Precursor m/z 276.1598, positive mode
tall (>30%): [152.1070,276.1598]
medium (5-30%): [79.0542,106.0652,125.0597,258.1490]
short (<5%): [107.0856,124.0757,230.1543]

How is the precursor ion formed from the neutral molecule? [M+H]+
Give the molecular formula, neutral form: C16H21NO3
Which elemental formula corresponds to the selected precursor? C16H22NO3+
Fragment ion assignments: 258.1490 C16H20NO2+; 230.1543 C15H20NO+; 152.1070 C9H14NO+; 125.0597 C7H9O2+; 124.0757 C7H10NO+; 107.0856 C8H11+; 106.0652 C7H8N+; 79.0542 C6H7+
Functional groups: carboxylic acid; amide
What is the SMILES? C1(C(=O)NC2C=CCC(C(=O)O)C2)CC2C=CC1CC2
Instrument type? Orbitrap ID-X
Energy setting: NCE 20
